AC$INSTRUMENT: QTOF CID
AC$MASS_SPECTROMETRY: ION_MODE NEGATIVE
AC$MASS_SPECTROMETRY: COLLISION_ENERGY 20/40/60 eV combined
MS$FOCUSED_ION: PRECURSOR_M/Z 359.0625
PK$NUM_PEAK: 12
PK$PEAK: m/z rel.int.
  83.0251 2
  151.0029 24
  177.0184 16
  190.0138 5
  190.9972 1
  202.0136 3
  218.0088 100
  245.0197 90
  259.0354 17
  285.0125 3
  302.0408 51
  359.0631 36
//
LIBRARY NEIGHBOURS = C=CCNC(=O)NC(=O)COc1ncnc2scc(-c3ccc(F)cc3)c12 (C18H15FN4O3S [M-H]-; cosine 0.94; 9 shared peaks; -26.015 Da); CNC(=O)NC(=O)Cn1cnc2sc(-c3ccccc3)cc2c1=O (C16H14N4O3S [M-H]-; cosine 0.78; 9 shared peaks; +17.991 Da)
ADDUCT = [M-H]-
NEUTRAL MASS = 360.0692
FORMULA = C16H13FN4O3S
GROUPS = amide, imide, urea, benzene ring, thiophene, pyrimidine, aryl fluoride
SMILES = CNC(=O)NC(=O)COc1ncnc2scc(-c3ccc(F)cc3)c12
